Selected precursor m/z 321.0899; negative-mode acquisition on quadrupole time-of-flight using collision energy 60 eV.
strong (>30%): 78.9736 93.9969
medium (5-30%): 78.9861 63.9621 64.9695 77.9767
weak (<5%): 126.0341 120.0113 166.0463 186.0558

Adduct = [M-H]-
Neutral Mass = 322.0963
Formula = C13H17F3N2O2S
Smiles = CS(=O)(=O)NC1CCN(Cc2ccc(C(F)(F)F)cc2)C1
